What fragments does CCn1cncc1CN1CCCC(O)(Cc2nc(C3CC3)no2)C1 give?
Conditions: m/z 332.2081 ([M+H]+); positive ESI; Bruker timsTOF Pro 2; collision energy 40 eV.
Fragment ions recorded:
strong (>30%): 109.0766 [C6H9N2+]
medium (5-30%): 81.0457 [C4H5N2+] 112.0767 [C6H10NO+] 236.1399 [C12H18N3O2+]
weak (<5%): 97.0766 [C5H9N2+]
CCS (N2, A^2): 177.1
